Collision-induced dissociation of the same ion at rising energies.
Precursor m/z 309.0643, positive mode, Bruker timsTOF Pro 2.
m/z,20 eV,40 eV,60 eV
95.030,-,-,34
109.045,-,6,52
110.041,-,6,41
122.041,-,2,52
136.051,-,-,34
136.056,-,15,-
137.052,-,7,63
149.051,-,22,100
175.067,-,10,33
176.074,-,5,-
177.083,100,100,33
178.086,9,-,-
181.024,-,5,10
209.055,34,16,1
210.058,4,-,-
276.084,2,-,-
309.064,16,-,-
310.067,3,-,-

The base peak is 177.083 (C10H10FN2+) when the collision energy is low and 149.051 (C8H6FN2+) when it is high.
ADDUCT: [M+H]+
FRAGMENTS: 209.055 C10H10FN2S+, 181.024 C8H6FN2S+, 177.083 C10H10FN2+, 175.067 C10H8FN2+, 149.051 C8H6FN2+, 137.052 C7H6FN2+, 109.045 C7H6F+
FORMULA: C13H13FN4S2
SMILES: CCn1c(CSc2nnc(C)s2)nc2cc(F)ccc21
NAME: 1-ethyl-5-fluoro-2-{[(5-methyl-1,3,4-thiadiazol-2-yl)sulfanyl]methyl}-1H-1,3-benzodiazole
